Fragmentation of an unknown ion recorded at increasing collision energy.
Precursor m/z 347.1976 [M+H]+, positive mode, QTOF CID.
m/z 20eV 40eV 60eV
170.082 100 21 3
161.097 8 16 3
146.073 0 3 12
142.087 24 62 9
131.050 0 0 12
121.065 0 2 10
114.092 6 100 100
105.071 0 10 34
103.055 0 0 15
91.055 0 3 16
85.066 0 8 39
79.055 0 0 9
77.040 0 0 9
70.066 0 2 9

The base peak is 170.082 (C8H12NO3+) when the collision energy is low and 114.092 (C6H12NO+) when it is high.
1. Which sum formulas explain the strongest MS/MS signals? 170.082 C8H12NO3+, 161.097 C11H13O+, 146.073 C10H10O+, 142.087 C7H12NO2+, 131.050 C9H7O+, 121.065 C8H9O+, 114.092 C6H12NO+, 105.071 C8H9+
2. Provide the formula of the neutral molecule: C19H26N2O4
3. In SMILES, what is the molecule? COc1ccccc1C1(CNC(=O)CN2CCCCC(O)C2=O)CC1
4. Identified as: 2-(3-hydroxy-2-oxoazepan-1-yl)-N-{[1-(2-methoxyphenyl)cyclopropyl]methyl}acetamide
